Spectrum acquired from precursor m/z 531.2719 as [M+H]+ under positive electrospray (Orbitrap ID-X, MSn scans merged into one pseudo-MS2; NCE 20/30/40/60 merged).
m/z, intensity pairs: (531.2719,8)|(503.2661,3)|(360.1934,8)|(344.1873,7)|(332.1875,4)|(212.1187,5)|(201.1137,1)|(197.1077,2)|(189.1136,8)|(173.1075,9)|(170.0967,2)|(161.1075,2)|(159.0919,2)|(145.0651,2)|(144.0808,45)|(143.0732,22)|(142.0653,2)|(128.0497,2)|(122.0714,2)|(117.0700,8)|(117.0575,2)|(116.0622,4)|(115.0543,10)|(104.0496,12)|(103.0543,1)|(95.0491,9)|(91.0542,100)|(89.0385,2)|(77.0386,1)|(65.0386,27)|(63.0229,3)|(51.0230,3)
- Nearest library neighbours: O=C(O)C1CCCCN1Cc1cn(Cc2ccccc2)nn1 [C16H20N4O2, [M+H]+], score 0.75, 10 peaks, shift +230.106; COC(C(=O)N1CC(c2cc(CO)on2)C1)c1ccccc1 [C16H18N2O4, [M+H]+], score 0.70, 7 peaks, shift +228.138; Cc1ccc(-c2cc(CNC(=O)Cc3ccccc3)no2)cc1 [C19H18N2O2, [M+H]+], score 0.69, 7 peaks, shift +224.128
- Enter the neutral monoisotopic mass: 530.2655
- Molecular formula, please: C30H30N10
- Product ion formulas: 360.1934 C20H22N7+; 189.1136 C10H13N4+; 91.0542 C7H7+
- Write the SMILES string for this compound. c1ccc(Cn2cc(CN(Cc3cn(Cc4ccccc4)nn3)Cc3cn(Cc4ccccc4)nn3)nn2)cc1
